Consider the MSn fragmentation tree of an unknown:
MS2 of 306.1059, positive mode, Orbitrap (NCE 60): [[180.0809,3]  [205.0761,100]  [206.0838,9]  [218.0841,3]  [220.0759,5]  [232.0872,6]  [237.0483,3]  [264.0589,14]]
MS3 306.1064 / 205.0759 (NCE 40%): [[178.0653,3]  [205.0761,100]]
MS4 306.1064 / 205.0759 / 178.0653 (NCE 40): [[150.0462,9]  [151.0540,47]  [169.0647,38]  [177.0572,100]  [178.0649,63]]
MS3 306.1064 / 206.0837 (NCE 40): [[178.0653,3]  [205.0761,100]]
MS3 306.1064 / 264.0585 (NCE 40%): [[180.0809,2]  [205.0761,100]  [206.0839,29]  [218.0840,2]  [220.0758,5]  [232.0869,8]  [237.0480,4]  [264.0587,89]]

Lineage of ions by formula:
C18H16N3S+, minus C3H6 gives C15H10N3S+
What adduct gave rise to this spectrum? [M+H]+. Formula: C18H15N3S. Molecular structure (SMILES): CCCSc1nnc2c3ccccc3c3ccccc3c2n1.
